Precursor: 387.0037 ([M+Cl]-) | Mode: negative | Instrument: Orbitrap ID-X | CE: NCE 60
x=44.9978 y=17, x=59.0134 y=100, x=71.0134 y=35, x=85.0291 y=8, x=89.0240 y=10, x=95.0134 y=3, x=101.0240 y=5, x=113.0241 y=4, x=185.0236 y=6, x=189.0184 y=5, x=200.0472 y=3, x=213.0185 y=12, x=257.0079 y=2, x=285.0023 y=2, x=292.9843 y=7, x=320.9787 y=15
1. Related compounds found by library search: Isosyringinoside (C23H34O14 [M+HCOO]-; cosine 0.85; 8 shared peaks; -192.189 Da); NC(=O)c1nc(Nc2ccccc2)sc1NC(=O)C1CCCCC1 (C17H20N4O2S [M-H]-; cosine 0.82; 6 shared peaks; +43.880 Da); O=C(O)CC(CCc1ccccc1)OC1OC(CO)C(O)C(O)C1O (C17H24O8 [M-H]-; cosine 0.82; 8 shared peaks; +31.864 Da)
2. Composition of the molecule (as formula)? C16H13ClO7
3. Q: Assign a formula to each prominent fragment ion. 320.9787 C14H6ClO7-, 292.9843 C13H6ClO6-, 213.0185 C12H5O4-, 185.0236 C11H5O3-, 85.0291 C4H5O2-
4. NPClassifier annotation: Shikimates and Phenylpropanoids; Coumarins
5. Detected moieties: ketone, phenol, alcohol, methoxy, benzene ring
6. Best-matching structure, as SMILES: COC1=C(Cl)C(C)(O)c2c(oc(=O)c3c(O)cc(OC)cc23)C1=O
7. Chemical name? (1R)-2-chloro-1,7-dihydroxy-3,9-dimethoxy-1-methylbenzo[c]chromene-4,6-dione
8. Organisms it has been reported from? Rhizopycnis vagum
